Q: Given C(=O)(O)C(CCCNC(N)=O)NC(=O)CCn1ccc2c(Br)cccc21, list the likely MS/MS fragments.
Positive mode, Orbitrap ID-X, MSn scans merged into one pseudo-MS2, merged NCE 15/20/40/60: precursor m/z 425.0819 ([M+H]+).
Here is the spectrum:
strong (>30%): 207.9758 [C9H7BrN+] 408.0554 [C17H19BrN3O4+]
medium (5-30%): 70.0649 [C4H8N+] 113.0708 [C5H9N2O+] 114.0549 [C5H8NO2+] 129.0571 [C9H7N+] 130.0650 [C9H8N+] 159.0764 [C6H11N2O3+] 249.9861 [C11H9BrNO+]
weak (<5%): 115.0865 [C5H11N2O+] 116.0705 [C5H10NO2+] 144.0806 [C10H10N+]
